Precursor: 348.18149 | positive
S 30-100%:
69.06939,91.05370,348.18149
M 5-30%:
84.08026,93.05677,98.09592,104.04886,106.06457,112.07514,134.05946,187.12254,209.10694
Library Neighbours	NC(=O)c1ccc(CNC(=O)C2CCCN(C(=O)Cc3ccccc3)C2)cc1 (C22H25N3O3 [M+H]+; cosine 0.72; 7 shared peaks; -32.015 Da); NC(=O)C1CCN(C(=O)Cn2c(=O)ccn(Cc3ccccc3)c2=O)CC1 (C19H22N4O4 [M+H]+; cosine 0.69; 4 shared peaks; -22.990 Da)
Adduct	[M+H]+
Formula	C20H21N5O
Fragments	91.05370 C7H7+; 84.08026 C5H10N+; 69.06939 C5H9+
Diagnostic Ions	91.05370 = benzyl/tropylium; 84.08026 = tetrahydropyridinium (piperidine type)
Rdbe	13
Smiles	O=C(c1nnn(Cc2ccccc2)c1-c1ccncc1)N1CCCCC1
Instrument	Orbitrap ID-X
Collision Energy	NCE 45
